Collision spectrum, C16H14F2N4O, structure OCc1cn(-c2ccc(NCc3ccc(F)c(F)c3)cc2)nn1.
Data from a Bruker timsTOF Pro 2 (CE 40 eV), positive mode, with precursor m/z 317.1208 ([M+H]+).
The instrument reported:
INTENSE, above 30% of base peak:
127.036
MODERATE, 5-30%:
118.065 128.044 145.076
FAINT, below 5%:
91.054 101.019 144.068 147.081
